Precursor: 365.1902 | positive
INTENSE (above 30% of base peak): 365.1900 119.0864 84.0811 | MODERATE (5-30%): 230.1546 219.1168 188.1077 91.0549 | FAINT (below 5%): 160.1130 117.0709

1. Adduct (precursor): [M+H]+
2. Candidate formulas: C19H28N2O3S (+2.4 ppm), C13H28ClF3N4O2 (-6.5 ppm), C14H26F2N6OS (-7.6 ppm), C10H27F2N6O4P (+8.2 ppm), C16H29F5OS (-8.2 ppm); 57 CHNOPSFCl formulas within 10 ppm
3. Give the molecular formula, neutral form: C19H28N2O3S
4. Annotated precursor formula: C19H29N2O3S+
5. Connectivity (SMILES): c1c(C)ccc(C)c1CC(=O)N1CCC(N2CCS(=O)(=O)CC2)CC1
6. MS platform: Bruker timsTOF Pro 2
7. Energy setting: 20/40/60 eV combined
8. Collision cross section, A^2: 188.0
